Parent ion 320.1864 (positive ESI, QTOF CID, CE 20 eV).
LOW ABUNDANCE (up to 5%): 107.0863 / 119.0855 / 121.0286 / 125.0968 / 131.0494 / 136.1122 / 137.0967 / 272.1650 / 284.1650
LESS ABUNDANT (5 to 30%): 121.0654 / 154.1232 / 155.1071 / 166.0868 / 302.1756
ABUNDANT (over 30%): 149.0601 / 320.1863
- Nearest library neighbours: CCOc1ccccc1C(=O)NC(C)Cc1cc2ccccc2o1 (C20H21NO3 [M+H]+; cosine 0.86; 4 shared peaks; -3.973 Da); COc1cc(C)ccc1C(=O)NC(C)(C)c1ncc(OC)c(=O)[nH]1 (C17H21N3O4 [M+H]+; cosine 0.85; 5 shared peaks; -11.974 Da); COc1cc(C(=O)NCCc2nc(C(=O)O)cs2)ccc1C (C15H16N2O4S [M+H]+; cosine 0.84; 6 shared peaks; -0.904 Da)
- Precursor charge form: [M+H]+
- Determine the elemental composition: C18H25NO4
- Assign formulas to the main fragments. 166.0868 C9H12NO2+, 155.1071 C9H15O2+, 154.1232 C9H16NO+, 149.0601 C9H9O2+, 121.0654 C8H9O+
- What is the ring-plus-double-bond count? 7
- Assigned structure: CCOc1ccccc1C(=O)NCC12CCCC(CO)(CO1)C2
